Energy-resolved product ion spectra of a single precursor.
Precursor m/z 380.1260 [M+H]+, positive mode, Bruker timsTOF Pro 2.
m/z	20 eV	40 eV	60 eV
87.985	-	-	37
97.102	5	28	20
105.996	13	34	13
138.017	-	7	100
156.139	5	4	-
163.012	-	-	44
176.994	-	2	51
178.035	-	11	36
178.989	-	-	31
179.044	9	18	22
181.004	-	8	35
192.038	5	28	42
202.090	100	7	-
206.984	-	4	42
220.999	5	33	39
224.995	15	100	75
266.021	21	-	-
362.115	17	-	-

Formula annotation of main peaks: 362.115 C15H19F3N3O2S+; 266.021 C8H7F3N3O2S+; 224.995 C6H4F3N2O2S+; 220.999 C7H4F3N2OS+; 206.984 C6H2F3N2OS+; 202.090 C9H16NO2S+; 179.044 C6H6F3N2O+; 178.989 C5H2F3N2S+
Give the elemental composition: C15H20F3N3O3S
Output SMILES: c1(C(F)(F)F)cc(O)nc(CS(=O)CC(=O)NC2CCC(C)CC2)n1
